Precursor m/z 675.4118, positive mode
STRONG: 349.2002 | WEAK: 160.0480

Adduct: [2M+Na]+
Formula: C19H26N4O
Precursor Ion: C38H52N8NaO2+
Fragments: 349.2002 C19H26N4NaO+, 160.0480 C6H7N3NaO+
Smiles: Cc1cc(NC(=O)N2CCC(C)(C)C(c3ccccc3)C2)nn1C
Instrument: Bruker timsTOF Pro 2
Collision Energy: 40 eV
Ccs: 276.0
